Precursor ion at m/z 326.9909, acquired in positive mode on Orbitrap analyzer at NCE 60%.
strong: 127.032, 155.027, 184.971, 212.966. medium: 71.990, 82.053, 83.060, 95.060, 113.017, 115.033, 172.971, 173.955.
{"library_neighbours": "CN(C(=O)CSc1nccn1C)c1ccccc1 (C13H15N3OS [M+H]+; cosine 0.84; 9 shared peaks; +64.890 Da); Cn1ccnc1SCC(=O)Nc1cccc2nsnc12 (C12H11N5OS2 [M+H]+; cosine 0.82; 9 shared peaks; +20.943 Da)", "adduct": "[M+H]+", "formula": "C11H11BrN4OS", "smiles": "Cn1ccnc1SCC(=O)Nc1ccc(Br)cn1"}
